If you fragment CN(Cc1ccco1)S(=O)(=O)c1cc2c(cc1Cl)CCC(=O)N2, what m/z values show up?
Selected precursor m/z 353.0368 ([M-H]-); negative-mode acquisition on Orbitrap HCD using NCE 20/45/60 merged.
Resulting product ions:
- > 30 %: 179.014, 353.037 [C15H14ClN2O4S-]
- 5–30 %: 102.034 [C7H4N-], 119.037, 257.093
- ≤ 5 %: 143.037, 147.032, 160.040, 180.022 [C9H7ClNO-], 208.007 [C9H6NO3S-], 273.010 [C10H10ClN2O3S-]
